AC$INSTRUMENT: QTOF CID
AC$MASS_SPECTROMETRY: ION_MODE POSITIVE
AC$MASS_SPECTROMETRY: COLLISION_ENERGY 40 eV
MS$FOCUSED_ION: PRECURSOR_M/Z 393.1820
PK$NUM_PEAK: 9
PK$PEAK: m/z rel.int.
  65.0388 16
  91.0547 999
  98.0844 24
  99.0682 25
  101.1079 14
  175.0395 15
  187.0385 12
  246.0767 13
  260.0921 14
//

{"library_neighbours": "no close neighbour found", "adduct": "[M+H]+", "formula": "C23H24N2O4", "precursor_ion": "C23H25N2O4+", "fragments": "91.0547 C7H7+", "smiles": "C1CN(C(=O)COc2ccc3ccc(=O)oc3c2)CCCN1Cc1ccccc1"}
